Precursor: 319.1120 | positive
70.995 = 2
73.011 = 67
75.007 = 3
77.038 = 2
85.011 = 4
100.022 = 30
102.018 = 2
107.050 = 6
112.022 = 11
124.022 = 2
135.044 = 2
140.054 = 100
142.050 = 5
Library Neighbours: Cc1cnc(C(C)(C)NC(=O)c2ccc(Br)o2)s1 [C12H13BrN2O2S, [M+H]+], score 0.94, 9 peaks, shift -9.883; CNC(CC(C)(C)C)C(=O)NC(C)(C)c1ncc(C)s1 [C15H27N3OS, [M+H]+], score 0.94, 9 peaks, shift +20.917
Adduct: [M+H]+
Neutral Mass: 318.1038
Candidate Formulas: C11H13F3N6O2 (-1.5 ppm), C16H18N2O3S (+2.9 ppm), C15H20ClFO4 (+4.1 ppm); 66 CHNOPSFCl formulas within 10 ppm
Formula: C16H18N2O3S
Groups: carboxylic acid; amide; benzene ring; thiazole
Smiles: O=C(O)c1ccc(CC(=O)NC(C)(C)c2ncc(C)s2)cc1
Instrument: Bruker timsTOF Pro 2
Collision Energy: 60 eV
Ccs: 177.4
